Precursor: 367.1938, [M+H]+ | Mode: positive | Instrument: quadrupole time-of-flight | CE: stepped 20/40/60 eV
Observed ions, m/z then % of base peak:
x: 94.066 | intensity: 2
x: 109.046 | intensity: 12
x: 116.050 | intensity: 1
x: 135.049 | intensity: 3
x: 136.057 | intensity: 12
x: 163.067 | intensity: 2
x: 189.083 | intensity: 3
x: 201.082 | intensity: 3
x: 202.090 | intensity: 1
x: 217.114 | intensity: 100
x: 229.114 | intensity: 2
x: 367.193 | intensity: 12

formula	C21H23FN4O
groups	amide; nitrile; benzene ring; imidazole; aryl fluoride
smiles	CC1CC(C#N)(C(=O)N2CC(C)(C)C2c2nccn2-c2ccc(F)cc2)C1
